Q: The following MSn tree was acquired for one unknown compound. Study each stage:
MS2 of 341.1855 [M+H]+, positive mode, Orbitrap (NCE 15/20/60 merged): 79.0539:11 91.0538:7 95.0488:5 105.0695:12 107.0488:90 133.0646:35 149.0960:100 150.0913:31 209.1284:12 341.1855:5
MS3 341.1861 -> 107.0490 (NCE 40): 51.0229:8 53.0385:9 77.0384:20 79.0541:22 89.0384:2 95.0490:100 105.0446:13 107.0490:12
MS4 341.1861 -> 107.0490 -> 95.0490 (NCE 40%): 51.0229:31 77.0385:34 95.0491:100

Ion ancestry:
C20H25N2O3+ -(C13H18N2O2)-> C7H7O+ -(C)-> C6H7O+
Top-ranked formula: C20H24N2O3. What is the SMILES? CC(C)Oc1ccccc1CNC(=O)NC1c2ccccc2CC1O.
